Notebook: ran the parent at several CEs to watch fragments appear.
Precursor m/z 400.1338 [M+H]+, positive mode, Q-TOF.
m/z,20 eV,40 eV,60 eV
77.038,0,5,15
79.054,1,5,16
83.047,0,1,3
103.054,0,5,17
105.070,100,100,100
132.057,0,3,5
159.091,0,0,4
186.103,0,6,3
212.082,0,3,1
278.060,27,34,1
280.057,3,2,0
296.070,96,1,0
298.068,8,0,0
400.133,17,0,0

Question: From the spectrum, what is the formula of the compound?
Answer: C20H21N3O4S
Question: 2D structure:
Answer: Cc1cc(S(=O)(=O)Nc2ccn(C(C)c3ccccc3)n2)cc(C(=O)O)c1C
